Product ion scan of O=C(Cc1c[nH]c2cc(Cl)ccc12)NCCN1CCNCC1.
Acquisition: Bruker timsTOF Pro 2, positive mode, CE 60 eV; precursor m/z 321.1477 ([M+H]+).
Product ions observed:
mz,intensity
101.0391,2
128.0500,13
129.0577,7
164.0265,100
